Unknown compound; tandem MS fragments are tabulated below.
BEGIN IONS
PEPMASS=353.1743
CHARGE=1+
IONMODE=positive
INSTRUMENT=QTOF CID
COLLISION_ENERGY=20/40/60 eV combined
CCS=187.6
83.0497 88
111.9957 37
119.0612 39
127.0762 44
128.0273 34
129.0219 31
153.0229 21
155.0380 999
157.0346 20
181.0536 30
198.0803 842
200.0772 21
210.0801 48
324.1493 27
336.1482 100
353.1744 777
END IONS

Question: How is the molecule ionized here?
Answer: [M+H]+
Question: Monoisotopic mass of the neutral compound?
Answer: 352.1666
Question: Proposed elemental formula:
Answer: C17H25ClN4O2
Question: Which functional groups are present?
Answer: amide; primary amine; pyridine; piperazine; aryl chloride
Question: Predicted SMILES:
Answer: NCC(C(=O)N1CCN(c2ncccc2Cl)CC1)C1CCOCC1
